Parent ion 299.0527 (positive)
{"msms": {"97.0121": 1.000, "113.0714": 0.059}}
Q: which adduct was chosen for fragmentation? [M+H]+. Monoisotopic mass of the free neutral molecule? 298.0446. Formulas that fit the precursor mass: C12H14N2O3S2 (+2.8 ppm), C8H15Cl2F3N2O2 (-2.8 ppm), C13H15O4PS (+8.6 ppm); 64 CHNOPSFCl formulas within 10 ppm. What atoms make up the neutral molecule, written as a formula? C12H14N2O3S2. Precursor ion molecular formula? C12H15N2O3S2+. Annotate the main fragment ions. 97.0121 C5H5S+. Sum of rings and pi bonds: 7. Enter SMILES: CN(C)S(=O)(=O)c1ccc(=O)n(Cc2cccs2)c1. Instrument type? Bruker timsTOF Pro 2. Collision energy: 40 eV. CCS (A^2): 163.4.
